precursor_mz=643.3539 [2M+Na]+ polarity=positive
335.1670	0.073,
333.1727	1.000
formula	C15H26N4OS
precursor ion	C30H52N8NaO2S2+
instrument	Bruker timsTOF Pro 2
collision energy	20 eV
ccs	254.0
